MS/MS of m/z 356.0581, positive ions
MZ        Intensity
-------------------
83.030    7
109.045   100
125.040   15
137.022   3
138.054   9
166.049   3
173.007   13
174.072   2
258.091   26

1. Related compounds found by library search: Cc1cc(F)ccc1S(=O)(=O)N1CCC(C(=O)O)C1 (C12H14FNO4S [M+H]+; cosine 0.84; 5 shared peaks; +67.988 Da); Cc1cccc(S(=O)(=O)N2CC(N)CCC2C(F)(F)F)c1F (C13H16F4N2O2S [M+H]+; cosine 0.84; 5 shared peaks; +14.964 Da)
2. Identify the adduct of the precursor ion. [M+H]+
3. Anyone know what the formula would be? C13H13F4NO4S
4. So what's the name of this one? (3S,4S)-1-(2-fluoro-3-methylbenzenesulfonyl)-4-(trifluoromethyl)pyrrolidine-3-carboxylic acid
5. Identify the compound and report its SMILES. Cc1cccc(S(=O)(=O)N2CC(C(=O)O)C(C(F)(F)F)C2)c1F
6. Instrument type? Bruker timsTOF Pro 2
7. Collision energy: 40 eV
8. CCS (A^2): 163.1
